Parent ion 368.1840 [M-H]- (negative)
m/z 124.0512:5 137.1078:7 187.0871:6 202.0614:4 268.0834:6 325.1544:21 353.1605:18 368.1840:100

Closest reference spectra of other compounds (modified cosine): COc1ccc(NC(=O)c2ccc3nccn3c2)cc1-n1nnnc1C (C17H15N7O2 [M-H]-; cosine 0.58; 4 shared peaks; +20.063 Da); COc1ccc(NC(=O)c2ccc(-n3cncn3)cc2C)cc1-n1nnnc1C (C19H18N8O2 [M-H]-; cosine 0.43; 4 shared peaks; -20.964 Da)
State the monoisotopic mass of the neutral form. 369.1913
Chemical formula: C18H23N7O2
Annotated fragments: 353.1605 C17H19N7O2-, 137.1078 C8H13N2-, 124.0512 C5H6N3O-
Neutral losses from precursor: CH3 (a methyl radical) to 353.1605
Structural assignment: COc1ccc(NC(=O)c2cnn(C(C)(C)C)c2C)cc1-n1nnnc1C
Which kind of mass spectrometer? Orbitrap ID-X
Energy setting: NCE 20%
